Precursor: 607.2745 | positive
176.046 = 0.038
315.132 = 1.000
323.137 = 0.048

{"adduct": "[2M+Na]+", "formula": "C15H20N2O4", "fragments": "315.132 C15H20N2NaO4+", "instrument": "Bruker timsTOF Pro 2", "collision_energy": "40 eV", "ccs": "245.8"}
